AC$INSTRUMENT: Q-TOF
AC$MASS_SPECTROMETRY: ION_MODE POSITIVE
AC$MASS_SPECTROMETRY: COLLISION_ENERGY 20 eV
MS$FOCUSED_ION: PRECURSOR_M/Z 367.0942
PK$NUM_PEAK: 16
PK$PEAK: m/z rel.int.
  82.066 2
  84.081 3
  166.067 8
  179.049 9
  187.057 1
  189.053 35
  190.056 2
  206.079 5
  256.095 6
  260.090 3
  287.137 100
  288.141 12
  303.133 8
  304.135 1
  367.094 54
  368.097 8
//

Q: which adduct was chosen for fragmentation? [M+H]+. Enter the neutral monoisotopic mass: 366.0861. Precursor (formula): C14H18F3N2O4S+. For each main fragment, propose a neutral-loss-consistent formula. 303.133 C14H18F3N2O2+; 287.137 C14H18F3N2O+; 256.095 C13H13F3NO+; 206.079 C9H11F3NO+; 189.053 C9H8F3O+. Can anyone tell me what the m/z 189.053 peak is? C9H8F3O+. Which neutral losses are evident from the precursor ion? O2S (sulfur dioxide) to 303.133. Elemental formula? C14H17F3N2O4S. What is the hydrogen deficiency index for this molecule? 6. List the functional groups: amide, sulfonamide, benzene ring, trifluoromethyl. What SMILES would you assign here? c1cccc(CCNC(=O)C2CCN(C)S2(=O)=O)c1OC(F)(F)F.
